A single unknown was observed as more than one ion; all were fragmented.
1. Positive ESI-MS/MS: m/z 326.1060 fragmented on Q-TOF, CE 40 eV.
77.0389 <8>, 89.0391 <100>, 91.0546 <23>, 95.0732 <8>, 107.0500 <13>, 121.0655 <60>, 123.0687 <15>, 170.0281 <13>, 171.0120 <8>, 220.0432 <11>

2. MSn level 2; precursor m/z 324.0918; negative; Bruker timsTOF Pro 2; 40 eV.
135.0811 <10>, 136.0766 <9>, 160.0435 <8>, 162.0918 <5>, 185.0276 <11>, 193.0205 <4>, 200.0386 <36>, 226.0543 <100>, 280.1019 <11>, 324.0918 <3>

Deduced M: 325.0987 from 326.1060 as [M+H]+; 325.0991 from 324.0918 as [M-H]-.
- Formula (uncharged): C15H19NO5S
- Fragmentation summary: from the [M+H]+ precursor, 170.0281 C7H8NO2S+, 123.0687 C7H9NO+, 121.0655 C8H9O+, 91.0546 C7H7+, 89.0391 C7H5+
- Enter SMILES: O=C(O)C1CC2CCC1N2S(=O)(=O)c1cccc(COC)c1
